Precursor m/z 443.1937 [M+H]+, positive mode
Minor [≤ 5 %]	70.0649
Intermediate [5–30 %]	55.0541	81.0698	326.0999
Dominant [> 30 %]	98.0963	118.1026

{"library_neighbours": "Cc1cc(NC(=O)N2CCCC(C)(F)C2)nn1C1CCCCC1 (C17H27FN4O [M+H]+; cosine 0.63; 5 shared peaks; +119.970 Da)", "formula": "C25H25F3N2O2", "precursor_ion": "C25H26F3N2O2+", "groups": "carboxylic acid, tertiary amine, benzene ring, indole, aryl fluoride", "smiles": "CC1Cc2c([nH]c3ccccc23)C(c2c(F)cc(C=CC(=O)O)cc2F)N1CC(C)(C)F", "instrument": "Orbitrap ID-X", "collision_energy": "NCE 15/20/60 merged"}
